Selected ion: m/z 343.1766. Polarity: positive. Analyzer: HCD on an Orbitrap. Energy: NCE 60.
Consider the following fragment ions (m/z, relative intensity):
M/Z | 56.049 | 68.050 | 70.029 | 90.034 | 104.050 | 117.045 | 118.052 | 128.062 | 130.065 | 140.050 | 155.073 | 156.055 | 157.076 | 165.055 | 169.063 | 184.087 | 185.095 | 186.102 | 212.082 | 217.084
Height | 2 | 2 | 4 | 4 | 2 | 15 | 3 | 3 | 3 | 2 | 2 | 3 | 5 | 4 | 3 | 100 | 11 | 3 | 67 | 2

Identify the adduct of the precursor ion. [M+H]+
Give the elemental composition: C18H22N4O3
Write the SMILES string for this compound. O=C(c1ccc(-c2n[nH]c(C3CC3)n2)cc1)N1CCOCC1CCO
